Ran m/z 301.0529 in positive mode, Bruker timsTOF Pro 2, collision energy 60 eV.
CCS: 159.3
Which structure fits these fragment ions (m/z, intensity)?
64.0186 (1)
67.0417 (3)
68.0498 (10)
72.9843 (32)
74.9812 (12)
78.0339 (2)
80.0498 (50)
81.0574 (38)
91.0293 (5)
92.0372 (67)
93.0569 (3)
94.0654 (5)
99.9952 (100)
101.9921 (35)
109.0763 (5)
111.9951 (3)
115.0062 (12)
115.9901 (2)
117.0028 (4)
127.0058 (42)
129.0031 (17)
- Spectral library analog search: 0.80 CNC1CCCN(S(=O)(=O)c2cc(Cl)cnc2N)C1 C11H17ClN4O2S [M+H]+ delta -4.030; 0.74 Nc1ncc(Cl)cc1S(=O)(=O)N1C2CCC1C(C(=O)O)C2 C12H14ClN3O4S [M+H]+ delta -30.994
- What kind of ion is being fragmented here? [M+H]+
- Computed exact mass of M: 300.0448
- Candidate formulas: C11H13ClN4O2S (+2.8 ppm), C9H6F6N4O (+3.5 ppm), C11H12F4O3S (+4.3 ppm), C12H5F5N4 (+7.3 ppm), C10H17ClO6S (+7.3 ppm); 65 CHNOPSFCl formulas within 10 ppm
- Which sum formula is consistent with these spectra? C11H13ClN4O2S
- What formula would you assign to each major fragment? 127.0058 C5H4ClN2+, 92.0372 C5H4N2+, 80.0498 C5H6N+
- SMILES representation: Nc1ncc(Cl)cc1S(=O)(=O)NCCn1cccc1
